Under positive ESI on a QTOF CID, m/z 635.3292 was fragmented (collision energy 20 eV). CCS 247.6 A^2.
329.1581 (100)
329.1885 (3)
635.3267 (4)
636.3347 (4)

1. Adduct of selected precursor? [2M+Na]+
2. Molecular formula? C15H22N4O3
